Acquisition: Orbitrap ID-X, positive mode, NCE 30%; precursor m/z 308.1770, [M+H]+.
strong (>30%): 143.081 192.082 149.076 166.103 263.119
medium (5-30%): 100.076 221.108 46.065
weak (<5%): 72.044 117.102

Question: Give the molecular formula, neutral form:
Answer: C16H22FN3O2
Question: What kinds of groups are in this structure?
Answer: amide; urea; benzene ring; pyrrolidine; aryl fluoride
Question: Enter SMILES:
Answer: O=C(CCNC(=O)N1CCCC1c1cccc(F)c1)N(C)C
